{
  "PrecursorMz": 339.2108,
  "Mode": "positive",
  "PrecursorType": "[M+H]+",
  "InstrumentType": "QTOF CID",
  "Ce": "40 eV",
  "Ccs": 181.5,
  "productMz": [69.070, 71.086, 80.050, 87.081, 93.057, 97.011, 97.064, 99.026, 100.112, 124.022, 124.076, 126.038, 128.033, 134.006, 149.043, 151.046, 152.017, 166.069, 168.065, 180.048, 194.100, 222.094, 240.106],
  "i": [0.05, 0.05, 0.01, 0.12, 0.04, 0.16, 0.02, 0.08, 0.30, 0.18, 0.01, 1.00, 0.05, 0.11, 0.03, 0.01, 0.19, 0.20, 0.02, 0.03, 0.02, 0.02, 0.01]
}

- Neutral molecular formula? C18H30N2O2S
- Structure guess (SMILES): CC1CCN(C(CNC(=O)C(C)(O)C(C)C)c2cccs2)CC1
